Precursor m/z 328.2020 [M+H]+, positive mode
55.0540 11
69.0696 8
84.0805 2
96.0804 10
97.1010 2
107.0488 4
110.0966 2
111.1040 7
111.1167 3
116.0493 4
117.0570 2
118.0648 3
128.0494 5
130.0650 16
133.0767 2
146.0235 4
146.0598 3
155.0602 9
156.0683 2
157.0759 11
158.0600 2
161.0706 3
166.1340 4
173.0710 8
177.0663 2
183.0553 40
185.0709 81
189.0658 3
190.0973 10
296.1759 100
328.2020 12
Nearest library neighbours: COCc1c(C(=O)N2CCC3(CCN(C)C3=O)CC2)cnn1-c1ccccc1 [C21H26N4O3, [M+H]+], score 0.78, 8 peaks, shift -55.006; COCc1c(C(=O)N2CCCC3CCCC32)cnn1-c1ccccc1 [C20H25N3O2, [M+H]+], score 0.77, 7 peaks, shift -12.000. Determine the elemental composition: C19H25N3O2. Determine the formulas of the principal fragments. 296.1759 C18H22N3O+; 190.0973 C10H12N3O+; 185.0709 C11H9N2O+; 183.0553 C11H7N2O+; 157.0759 C10H9N2+; 155.0602 C10H7N2+; 96.0804 C6H10N+; 55.0540 C4H7+. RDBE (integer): 9. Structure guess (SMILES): COCc1c(C(=O)N2CC(C)CC(C)C2)cnn1-c1ccccc1. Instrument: Orbitrap ID-X. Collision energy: NCE 20/30/60 merged.
